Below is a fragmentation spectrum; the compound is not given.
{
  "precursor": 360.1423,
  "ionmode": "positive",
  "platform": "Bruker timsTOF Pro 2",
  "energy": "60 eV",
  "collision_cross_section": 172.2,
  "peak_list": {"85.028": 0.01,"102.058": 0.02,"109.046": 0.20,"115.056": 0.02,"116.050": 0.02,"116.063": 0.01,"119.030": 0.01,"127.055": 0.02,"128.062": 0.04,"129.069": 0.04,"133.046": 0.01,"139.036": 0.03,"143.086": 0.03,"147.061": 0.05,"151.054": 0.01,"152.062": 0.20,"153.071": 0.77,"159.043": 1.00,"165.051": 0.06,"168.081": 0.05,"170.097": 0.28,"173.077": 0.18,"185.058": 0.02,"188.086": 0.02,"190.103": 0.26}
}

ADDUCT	[M+H]+
FORMULA	C17H20F3NO4
SMILES	COC(C)(C(=O)O)C(=O)NC1CCCC1c1ccccc1C(F)(F)F
